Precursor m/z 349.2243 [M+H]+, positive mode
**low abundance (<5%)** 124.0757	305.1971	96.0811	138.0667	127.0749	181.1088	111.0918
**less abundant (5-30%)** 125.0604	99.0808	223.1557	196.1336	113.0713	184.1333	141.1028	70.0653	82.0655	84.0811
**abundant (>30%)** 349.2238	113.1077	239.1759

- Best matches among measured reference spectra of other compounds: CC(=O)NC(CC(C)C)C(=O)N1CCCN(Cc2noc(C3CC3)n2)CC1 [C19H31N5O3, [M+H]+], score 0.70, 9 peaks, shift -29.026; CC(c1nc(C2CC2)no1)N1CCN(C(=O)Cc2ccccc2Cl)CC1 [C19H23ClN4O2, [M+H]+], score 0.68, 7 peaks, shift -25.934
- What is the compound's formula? C18H28N4O3
- State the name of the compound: 1-[(5-cyclopropyl-1,2,4-oxadiazol-3-yl)methyl]-4-(2-methyloxane-3-carbonyl)-1,4-diazepane
- Canonical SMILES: CC1OCCCC1C(=O)N1CCCN(Cc2noc(C3CC3)n2)CC1
- Instrument: Bruker timsTOF Pro 2
- Collision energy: stepped 20/40/60 eV
- CCS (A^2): 183.2
